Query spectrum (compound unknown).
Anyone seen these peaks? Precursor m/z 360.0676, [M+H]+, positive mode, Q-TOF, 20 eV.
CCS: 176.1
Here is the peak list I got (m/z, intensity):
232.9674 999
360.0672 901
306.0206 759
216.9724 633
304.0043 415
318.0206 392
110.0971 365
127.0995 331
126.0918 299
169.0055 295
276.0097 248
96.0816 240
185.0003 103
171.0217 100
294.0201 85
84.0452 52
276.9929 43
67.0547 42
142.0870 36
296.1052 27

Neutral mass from [M+H]+: 360.0676 - 1.0073 = 359.0603 Da.
Candidates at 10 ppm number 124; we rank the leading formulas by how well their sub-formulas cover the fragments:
C15H18ClNO5S +2.5 ppm, 100%
C14H18NO6PS +3.0 ppm, 100%
C16H20Cl2NO2P -1.5 ppm, 99%
Fragment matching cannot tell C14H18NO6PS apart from C15H18ClNO5S; the correct formula is C15H18ClNO5S (+2.5 ppm, RDBE 7).
With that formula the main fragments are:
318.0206 C12H13ClNO5S+, loss of C3H6
306.0206 C11H13ClNO5S+, loss of C4H6
304.0043 C11H11ClNO5S+, loss of C4H8
232.9674 C8H6ClO4S+, loss of C7H13NO
216.9724 C8H6ClO3S+, loss of C7H13NO2
Substructures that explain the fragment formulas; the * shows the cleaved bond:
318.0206 *C1CN(S(=O)(=O)c2cc3c(cc2Cl)OCCO3)CCO1
306.0206 *CN(CCO*)S(=O)(=O)c1cc2c(cc1Cl)OCCO2
304.0043 *CN(CCO*)S(=O)(=O)c1cc2c(cc1Cl)OCCO2
232.9674 *S(=O)(=O)c1cc2c(cc1Cl)OCCO2
This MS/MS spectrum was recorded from C1C(C2CC2)OCCN1S(=O)(=O)c1cc2c(cc1Cl)OCCO2, which has the formula C15H18ClNO5S.
